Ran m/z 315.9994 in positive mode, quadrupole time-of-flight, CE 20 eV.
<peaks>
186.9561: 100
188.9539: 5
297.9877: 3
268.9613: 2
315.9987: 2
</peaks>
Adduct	[M+H]+
Formula	C12H11BrFNO3
Smiles	O=C(O)C1(C(=O)NCc2ccc(F)cc2Br)CC1
